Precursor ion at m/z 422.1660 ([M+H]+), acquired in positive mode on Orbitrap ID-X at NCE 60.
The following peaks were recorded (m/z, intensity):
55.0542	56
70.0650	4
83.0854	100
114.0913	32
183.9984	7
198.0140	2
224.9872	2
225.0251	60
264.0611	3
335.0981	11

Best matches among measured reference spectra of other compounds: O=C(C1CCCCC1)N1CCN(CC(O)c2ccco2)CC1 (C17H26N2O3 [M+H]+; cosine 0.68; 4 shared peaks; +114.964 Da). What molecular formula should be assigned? C21H28ClN3O2S. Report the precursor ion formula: C21H29ClN3O2S+. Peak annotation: 225.0251 C10H10ClN2S+; 83.0854 C6H11+; 55.0542 C4H7+. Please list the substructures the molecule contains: amide, tertiary amine, benzene ring, morpholine, thiazole, aryl chloride. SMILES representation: c12ccc(Cl)c(C)c1nc(N(CCN1CCOCC1)C(=O)C1CCCCC1)s2.
